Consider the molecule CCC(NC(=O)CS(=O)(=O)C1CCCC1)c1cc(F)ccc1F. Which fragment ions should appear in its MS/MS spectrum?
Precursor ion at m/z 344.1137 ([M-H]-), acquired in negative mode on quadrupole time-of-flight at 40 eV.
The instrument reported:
63.9632 [19] O2S-; 78.9865 [100] CH3O2S-; 147.0486 [19] C6H11O2S-
Collision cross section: 178.3
